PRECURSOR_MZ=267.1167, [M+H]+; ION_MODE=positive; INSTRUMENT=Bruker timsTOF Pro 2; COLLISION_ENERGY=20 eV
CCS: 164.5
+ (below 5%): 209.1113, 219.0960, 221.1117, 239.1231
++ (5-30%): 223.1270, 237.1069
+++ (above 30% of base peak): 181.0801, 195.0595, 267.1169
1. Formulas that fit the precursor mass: C13H18N2O2S (+2.0 ppm), C12H23ClO2S (-4.9 ppm), C5H14F4N6O2 (-7.6 ppm); 20 CHNOPSFCl formulas within 10 ppm
2. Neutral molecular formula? C13H18N2O2S
3. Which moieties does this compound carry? amide; thiazole
4. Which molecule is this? N-{4,4-dimethyl-4H,5H,6H-cyclopenta[d][1,3]thiazol-2-yl}-3-methyloxetane-3-carboxamide
5. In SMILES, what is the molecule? CC1(C(=O)Nc2nc3c(s2)CCC3(C)C)COC1
